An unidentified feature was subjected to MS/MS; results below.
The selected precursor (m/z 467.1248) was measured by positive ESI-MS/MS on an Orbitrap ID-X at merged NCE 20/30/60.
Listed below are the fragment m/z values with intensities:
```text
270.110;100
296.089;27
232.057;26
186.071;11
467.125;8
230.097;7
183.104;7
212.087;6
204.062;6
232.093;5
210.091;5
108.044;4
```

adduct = [M+H]+
formula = C22H21F3N2O4S
smiles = Cc1c(C(=O)Nc2ccc(S(C)(=O)=O)cc2)cn(CCO)c1-c1ccccc1C(F)(F)F
name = Esaxerenone
